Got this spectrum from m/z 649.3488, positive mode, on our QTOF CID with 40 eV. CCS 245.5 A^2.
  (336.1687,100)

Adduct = [2M+Na]+
Formula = C18H23N3O2
Fragments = 336.1687 C18H23N3NaO2+
